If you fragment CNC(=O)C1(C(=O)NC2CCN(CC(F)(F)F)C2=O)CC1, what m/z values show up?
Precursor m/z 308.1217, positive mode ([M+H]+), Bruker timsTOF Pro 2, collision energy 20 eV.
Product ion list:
strong (>30%): 126.0556 290.1120 [C12H15F3N3O2+] 308.1223 [C12H17F3N3O3+]
medium (5-30%): 166.0482 [C6H7F3NO+] 183.0747 [C6H10F3N2O+] 277.0803 [C11H12F3N2O3+]
weak (<5%): 169.0978
Ion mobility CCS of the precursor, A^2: 165.2
